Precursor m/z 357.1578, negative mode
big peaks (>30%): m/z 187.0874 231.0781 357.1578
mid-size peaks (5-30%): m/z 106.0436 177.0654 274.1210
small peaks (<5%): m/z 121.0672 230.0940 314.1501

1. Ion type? [M-H]-
2. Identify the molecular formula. C18H22N4O4
3. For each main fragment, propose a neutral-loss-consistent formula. 274.1210 C14H16N3O3-; 187.0874 C11H11N2O-; 177.0654 C9H9N2O2-
4. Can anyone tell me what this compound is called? 2-(4-{1-[(4-methoxyphenyl)methyl]-1H-pyrazole-4-carbonyl}morpholin-2-yl)acetamide
5. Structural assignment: COc1ccc(Cn2cc(C(=O)N3CCOC(CC(N)=O)C3)cn2)cc1
6. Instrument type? Bruker timsTOF Pro 2
7. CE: stepped 20/40/60 eV
8. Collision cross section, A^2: 185.9
